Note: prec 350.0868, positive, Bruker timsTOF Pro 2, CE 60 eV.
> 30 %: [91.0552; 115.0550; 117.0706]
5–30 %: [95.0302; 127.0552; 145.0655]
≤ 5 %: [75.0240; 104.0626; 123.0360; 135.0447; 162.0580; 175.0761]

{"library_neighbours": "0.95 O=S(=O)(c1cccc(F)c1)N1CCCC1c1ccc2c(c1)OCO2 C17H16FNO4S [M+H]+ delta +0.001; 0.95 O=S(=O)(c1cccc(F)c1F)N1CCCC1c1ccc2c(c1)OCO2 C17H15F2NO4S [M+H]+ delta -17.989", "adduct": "[M+H]+", "formula": "C17H16FNO4S", "fragments": "95.0302 C6H4F+", "name": "2-(1,3-dioxaindan-5-yl)-1-(4-fluorobenzenesulfonyl)pyrrolidine", "smiles": "O=S(=O)(c1ccc(F)cc1)N1CCCC1c1ccc2c(c1)OCO2"}
